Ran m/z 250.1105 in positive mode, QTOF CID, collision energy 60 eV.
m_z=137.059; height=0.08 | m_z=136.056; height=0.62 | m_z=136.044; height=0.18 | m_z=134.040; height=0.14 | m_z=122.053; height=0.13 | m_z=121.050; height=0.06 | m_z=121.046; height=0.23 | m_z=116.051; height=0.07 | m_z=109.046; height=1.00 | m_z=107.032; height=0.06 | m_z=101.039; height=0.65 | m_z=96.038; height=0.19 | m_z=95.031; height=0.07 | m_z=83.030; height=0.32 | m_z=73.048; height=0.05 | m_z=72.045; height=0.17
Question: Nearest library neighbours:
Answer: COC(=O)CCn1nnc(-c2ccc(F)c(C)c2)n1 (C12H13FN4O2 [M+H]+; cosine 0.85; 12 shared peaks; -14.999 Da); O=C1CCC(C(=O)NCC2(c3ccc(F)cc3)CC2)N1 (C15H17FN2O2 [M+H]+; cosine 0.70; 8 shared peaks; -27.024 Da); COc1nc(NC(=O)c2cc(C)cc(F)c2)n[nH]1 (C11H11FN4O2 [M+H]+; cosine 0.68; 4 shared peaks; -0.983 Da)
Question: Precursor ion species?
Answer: [M+H]+
Question: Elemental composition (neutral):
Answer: C11H12FN5O
Question: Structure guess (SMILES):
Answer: Cc1cc(-c2nnn(CCC(N)=O)n2)ccc1F
